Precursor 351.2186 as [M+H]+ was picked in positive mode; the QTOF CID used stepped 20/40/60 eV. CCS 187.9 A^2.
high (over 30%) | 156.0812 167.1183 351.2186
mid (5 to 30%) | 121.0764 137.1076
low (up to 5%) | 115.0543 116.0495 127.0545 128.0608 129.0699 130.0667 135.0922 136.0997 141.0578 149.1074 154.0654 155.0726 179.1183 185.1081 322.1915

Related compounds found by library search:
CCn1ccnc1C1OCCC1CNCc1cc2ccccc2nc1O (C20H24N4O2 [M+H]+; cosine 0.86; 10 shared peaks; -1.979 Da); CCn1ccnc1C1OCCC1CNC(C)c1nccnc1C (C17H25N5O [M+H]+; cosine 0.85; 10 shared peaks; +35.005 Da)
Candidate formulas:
C21H26N4O (+1.9 ppm), C13H27F5N4O (+2.3 ppm), C14H23FN10 (+6.3 ppm), C17H32ClFN2O2 (-6.6 ppm); 27 CHNOPSFCl formulas within 10 ppm
Candidate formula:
C21H26N4O
Assign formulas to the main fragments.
167.1183 C9H15N2O+; 156.0812 C11H10N+; 141.0578 C10H7N+; 137.1076 C8H13N2+; 121.0764 C7H9N2+
Top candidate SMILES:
CCn1ccnc1C1OCCC1CNCc1ccc2nc(C)ccc2c1
